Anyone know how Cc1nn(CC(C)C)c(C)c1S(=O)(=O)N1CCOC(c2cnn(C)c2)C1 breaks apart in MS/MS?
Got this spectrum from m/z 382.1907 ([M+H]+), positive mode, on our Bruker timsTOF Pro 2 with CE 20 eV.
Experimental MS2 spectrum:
83.0603  3%
136.0877  3%
150.1033  37%
166.0982  20%
167.1061  100%
199.0910  4%
215.0858  26%
233.0959  13%
258.1268  4%
300.1381  9%
382.1912  67%
Collision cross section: 193.8
